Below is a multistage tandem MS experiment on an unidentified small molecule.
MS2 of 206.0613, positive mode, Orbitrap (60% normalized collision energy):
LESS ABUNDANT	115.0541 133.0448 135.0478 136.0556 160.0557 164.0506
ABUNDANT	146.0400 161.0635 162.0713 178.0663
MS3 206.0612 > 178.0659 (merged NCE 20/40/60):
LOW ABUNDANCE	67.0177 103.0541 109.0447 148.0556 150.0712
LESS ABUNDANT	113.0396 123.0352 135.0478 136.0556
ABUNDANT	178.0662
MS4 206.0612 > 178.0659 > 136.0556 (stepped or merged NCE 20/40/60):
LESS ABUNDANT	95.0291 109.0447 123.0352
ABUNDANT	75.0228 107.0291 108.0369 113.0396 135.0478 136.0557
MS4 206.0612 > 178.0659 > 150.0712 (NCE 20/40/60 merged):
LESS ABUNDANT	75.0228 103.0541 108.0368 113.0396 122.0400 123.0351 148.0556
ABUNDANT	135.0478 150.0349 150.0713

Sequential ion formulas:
C11H9FNO2+ -(CO)-> C10H9FNO+ -(C2H2O)-> C8H7FN+
C11H9FNO2+ -(CO)-> C10H9FNO+ -(CO)-> C9H9FN+
Adduct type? [M+H]+. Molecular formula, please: C11H8FNO2. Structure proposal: Cc1cc(C(=O)O)c2ccc(F)cc2n1.
